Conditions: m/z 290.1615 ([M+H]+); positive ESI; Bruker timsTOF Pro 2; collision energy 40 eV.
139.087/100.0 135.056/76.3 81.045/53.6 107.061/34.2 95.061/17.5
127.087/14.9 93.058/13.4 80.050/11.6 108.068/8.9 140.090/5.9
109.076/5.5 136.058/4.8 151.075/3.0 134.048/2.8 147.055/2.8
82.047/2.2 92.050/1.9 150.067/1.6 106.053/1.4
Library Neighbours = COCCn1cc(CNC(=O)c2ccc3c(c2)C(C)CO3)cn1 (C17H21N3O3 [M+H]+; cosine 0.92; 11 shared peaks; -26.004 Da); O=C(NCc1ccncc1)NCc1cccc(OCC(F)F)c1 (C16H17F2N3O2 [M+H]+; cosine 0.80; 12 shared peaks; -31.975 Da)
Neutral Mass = 289.1539
Formula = C14H19N5O2
Rdbe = 8
Groups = methoxy; urea; pyridine; pyrazole
Smiles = COCCn1cc(CNC(=O)NCc2ccncc2)cn1
